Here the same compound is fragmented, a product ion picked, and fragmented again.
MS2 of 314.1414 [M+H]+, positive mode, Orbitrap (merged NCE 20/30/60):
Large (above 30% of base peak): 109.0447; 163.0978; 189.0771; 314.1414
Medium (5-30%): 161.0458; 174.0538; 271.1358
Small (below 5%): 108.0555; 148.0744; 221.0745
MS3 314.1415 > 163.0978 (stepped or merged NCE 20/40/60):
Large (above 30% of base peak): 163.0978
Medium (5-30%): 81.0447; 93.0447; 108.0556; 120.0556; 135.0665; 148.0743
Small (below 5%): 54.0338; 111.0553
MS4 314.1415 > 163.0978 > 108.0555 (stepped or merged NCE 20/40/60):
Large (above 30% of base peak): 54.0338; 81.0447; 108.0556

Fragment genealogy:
C16H17FN5O+ -(C8H6FNO)-> C8H11N4+ -(C3H5N)-> C5H6N3+
1. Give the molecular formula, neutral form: C16H16FN5O
2. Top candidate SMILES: CCc1nc2c(NC(=O)NCc3ccc(F)cc3)cccn2n1
3. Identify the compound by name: 3-{2-ETHYL-[1,2,4]TRIAZOLO[1,5-A]PYRIDIN-8-YL}-1-[(4-FLUOROPHENYL)METHYL]UREA
